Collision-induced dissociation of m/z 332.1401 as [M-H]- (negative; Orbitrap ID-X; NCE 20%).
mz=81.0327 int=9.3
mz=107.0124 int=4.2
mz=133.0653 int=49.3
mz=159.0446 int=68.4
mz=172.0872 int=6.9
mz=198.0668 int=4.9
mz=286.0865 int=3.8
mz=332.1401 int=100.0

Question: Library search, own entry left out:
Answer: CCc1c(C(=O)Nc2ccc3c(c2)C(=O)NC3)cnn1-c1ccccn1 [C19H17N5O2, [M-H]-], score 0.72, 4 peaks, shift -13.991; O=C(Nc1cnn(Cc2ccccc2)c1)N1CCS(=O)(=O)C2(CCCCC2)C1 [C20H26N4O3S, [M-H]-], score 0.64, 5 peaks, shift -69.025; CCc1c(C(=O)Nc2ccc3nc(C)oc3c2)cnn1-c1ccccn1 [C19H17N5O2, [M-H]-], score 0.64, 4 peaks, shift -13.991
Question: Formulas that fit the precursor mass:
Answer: C20H19N3O2 (-1.1 ppm), C11H21FN7O2P (-1.4 ppm), C11H25ClFN3O5 (+2.1 ppm), C14H24ClF4NO (-2.6 ppm), C13H16FN9O (+3.6 ppm); 23 CHNOPSFCl formulas within 5 ppm
Question: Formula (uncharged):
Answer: C20H19N3O2
Question: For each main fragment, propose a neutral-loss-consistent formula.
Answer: 198.0668 C11H8N3O-, 172.0872 C10H10N3-, 159.0446 C10H7O2-, 133.0653 C9H9O-, 81.0327 C3H3N3-
Question: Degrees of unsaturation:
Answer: 13
Question: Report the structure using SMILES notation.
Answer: c1ccccc1Cn1cc(NC(=O)C2CCOc3ccccc32)cn1
